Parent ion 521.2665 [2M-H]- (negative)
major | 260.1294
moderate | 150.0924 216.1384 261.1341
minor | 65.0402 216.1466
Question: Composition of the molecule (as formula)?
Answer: C15H19NO3
Question: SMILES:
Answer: C1CC2CC1C1C(C(=O)NC3CC4(C(=O)O)CC34)C21
Question: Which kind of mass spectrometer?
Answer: Bruker timsTOF Pro 2
Question: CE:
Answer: 40 eV
Question: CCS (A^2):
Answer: 236.5
